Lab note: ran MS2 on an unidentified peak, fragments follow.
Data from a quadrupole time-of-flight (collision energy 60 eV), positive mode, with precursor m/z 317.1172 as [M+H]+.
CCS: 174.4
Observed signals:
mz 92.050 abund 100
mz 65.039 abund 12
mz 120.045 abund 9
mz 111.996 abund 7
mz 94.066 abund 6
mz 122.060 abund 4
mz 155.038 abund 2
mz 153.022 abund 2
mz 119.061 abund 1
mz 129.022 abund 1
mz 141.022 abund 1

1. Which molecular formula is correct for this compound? C16H17ClN4O
2. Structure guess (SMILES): c1cc(Cl)cnc1N1CCN(C(=O)c2cncc(C)c2)CC1
